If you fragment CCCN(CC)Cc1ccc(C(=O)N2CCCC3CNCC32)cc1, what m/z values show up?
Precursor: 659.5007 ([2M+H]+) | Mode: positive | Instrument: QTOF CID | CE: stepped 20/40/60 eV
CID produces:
97.0868	61
119.0520	69
162.0923	82
198.1297	41
204.1396	29
215.1573	52
243.1511	71
330.2543	999
